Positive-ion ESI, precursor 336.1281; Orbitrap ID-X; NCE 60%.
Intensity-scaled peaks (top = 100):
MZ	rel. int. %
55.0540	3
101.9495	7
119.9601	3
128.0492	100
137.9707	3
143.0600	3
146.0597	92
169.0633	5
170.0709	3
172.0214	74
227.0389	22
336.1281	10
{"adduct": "[M+H]+", "candidate_formulas": "C18H17N5S (+1.1 ppm), C10H18F5N5S (+1.5 ppm), C9H18ClN9O3 (-3.8 ppm), C15H15F2N5O2 (+4.3 ppm); 28 CHNOPSFCl formulas within 5 ppm", "formula": "C18H17N5S", "precursor_ion": "C18H18N5S+", "fragments": "128.0492 C9H6N+; 55.0540 C4H7+", "smiles": "c1ccc2nc(-c3nn4c(C5CCCCC5)nnc4s3)ccc2c1"}
